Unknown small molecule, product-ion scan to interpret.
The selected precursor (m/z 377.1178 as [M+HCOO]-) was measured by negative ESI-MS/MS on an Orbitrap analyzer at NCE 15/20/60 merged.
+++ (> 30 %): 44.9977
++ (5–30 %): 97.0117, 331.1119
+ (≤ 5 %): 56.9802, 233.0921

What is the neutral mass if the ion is [M+HCOO]-? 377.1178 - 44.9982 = 332.1196 Da.
Elemental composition C17H20N2O3S (+0.4 ppm, RDBE 9), picked from 36 formulas within 5 ppm.
Fragment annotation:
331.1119 C17H19N2O3S-, loss of formic acid from the adduct (CH2O2)
97.0117 C5H5S-, loss of C13H16N2O5
The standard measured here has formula C17H20N2O3S and structure Cc1csc(C(=O)NCC2CCN(C(=O)c3ccoc3)CC2)c1.
